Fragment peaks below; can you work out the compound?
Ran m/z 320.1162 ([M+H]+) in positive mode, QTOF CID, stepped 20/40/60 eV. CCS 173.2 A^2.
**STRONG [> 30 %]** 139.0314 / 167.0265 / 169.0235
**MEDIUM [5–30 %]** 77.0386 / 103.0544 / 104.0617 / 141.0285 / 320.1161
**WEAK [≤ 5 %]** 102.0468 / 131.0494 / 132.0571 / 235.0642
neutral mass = 319.1088
precursor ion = C16H19ClN3O2+
fragments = 167.0265 C9H8ClO+, 139.0314 C8H8Cl+, 104.0617 C8H8+, 103.0544 C8H7+, 77.0386 C6H5+
diagnostic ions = 77.0386 = phenyl
formula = C16H18ClN3O2
rdbe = 9
groups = alcohol; secondary amine; benzene ring; pyrazole; aryl chloride
smiles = OC1CC(NCc2cc(Cl)cc3c2OCC3)C1n1cccn1
